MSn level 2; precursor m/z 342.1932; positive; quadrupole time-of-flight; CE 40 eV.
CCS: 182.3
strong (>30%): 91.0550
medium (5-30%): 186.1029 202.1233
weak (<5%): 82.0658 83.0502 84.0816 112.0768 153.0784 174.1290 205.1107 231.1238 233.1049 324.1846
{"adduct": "[M+H]+", "precursor_ion": "C18H24N5O2+", "formula": "C18H23N5O2", "groups": "amide, tertiary amine, benzene ring, pyrrolidine, pyrazole", "smiles": "n1(CC(N)=O)cc(NC(=O)C2CN(Cc3ccccc3)CC2C)cn1", "name": "(3S,4S)-1-benzyl-N-[1-(carbamoylmethyl)-1H-pyrazol-4-yl]-4-methylpyrrolidine-3-carboxamide"}
